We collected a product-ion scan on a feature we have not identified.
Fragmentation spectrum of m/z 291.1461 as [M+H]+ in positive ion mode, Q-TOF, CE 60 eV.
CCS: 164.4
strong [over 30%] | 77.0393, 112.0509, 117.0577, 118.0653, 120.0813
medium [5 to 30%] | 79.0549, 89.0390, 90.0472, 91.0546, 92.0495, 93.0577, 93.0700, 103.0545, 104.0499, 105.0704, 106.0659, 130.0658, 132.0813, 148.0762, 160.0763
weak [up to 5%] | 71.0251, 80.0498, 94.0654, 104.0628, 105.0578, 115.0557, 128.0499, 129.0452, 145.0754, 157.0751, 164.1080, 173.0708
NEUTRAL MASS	290.1379
PRECURSOR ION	C14H19N4O3+
FRAGMENTS	120.0813 C8H10N+; 112.0509 C4H6N3O+; 77.0393 C6H5+
DIAGNOSTIC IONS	77.0393 = phenyl
FORMULA	C14H18N4O3
RDBE	8
GROUPS	amide, methoxy, benzene ring
SMILES	COCCN(C(=O)Cn1ncn(C)c1=O)c1ccccc1
